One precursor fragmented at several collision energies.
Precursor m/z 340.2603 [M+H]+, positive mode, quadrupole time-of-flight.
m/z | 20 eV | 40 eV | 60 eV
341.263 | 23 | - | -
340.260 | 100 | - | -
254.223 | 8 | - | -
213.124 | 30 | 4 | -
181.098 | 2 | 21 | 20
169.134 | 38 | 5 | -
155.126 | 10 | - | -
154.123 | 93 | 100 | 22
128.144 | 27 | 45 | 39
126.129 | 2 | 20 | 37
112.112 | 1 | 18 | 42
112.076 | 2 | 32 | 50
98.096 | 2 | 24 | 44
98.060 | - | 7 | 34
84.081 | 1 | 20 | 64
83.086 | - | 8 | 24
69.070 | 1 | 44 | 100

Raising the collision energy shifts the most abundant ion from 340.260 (C18H34N3O3+) to 69.070 (C5H9+).
Assign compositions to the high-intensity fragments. 213.124 C10H17N2O3+, 181.098 C9H13N2O2+, 169.134 C9H17N2O+, 154.123 C9H16NO+, 128.144 C8H18N+, 126.129 C8H16N+, 112.112 C7H14N+, 112.076 C6H10NO+. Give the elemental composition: C18H33N3O3. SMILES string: COCCC(=O)N1CCC(NC(=O)N2CCC(C)CC(C)C2)CC1.
